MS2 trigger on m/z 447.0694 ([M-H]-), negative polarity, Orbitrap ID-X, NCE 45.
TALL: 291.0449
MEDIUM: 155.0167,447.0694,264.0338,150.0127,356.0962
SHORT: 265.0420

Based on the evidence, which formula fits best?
C21H16N6O2S2
Looking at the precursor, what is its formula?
C21H15N6O2S2-
Please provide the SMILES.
c1(S(=O)(=O)Nc2nc3ccccc3nc2Nc2ccc3nsnc3c2)ccc(C)cc1
